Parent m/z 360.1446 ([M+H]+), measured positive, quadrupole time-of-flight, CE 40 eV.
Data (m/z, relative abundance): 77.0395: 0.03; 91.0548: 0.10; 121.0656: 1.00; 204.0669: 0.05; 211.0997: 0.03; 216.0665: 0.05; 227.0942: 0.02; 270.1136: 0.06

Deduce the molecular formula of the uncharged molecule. C19H21NO6
Identify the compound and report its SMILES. COc1cccc(COC(C)C(=O)Nc2ccc(OC)cc2C(=O)O)c1
Name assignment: 5-methoxy-2-{2-[(3-methoxyphenyl)methoxy]propanamido}benzoic acid
